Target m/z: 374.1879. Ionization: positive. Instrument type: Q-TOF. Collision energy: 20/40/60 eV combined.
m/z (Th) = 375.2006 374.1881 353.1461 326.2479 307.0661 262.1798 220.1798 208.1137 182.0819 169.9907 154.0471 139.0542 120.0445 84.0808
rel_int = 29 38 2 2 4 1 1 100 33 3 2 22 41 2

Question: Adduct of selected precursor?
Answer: [M+H]+
Question: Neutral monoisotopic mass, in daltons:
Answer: 373.1802
Question: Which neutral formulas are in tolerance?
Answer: C20H24FN3O3 (+1.2 ppm), C11H29FN7O2PS (-5.1 ppm), C18H21F2N7 (-5.4 ppm); 69 CHNOPSFCl formulas within 10 ppm
Question: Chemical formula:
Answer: C20H24FN3O3
Question: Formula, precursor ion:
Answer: C20H25FN3O3+
Question: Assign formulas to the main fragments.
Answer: 208.1137 C12H15FNO+; 120.0445 C7H6NO+
Question: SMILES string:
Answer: c1cc(OCCN2CCC(Oc3ccnc(CNC(C)=O)c3)C2)ccc1F
Question: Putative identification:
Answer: N-{[4-({1-[2-(4-fluorophenoxy)ethyl]pyrrolidin-3-yl}oxy)pyridin-2-yl]methyl}acetamide
